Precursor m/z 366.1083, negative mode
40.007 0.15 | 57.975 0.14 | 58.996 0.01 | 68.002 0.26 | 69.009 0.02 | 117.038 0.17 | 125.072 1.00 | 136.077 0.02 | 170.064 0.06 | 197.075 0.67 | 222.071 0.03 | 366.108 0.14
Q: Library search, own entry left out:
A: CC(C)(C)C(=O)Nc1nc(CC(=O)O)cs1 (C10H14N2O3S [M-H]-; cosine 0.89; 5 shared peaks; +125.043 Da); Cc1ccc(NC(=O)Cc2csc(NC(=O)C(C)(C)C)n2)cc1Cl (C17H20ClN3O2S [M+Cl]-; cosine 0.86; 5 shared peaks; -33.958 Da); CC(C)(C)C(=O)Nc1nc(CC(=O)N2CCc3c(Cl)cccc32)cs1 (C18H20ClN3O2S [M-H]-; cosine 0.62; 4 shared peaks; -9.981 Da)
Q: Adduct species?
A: [M-H]-
Q: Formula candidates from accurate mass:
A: C9H23F2N5O4S2 (-1.0 ppm), C16H21ClF3NO3 (-1.7 ppm), C17H19F2N3O2S (-2.8 ppm), C17H16F3N3O3 (+3.3 ppm), C9H21ClF3N7OS (-3.6 ppm); 54 CHNOPSFCl formulas within 5 ppm
Q: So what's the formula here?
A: C17H19F2N3O2S
Q: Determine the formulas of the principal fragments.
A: 197.075 C9H13N2OS-
Q: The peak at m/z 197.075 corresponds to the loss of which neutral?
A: C8H5F2NO
Q: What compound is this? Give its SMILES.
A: C(C)(C)(C)C(=O)Nc1nc(CC(=O)NCc2c(F)cccc2F)cs1
Q: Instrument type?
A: Orbitrap ID-X, MSn scans merged into one pseudo-MS2
Q: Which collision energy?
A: stepped or merged NCE 20/40/45/60
